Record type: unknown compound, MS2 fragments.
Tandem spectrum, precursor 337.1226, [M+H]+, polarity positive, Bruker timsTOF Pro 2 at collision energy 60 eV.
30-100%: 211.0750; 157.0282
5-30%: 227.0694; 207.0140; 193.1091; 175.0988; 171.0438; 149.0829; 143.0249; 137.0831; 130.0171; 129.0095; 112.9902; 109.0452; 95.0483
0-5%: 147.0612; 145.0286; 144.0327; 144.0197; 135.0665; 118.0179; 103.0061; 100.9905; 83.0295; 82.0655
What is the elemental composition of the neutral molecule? C16H18ClFN4O. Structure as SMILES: Nc1ncnc(N2CCC(O)(Cc3cccc(F)c3)CC2)c1Cl.
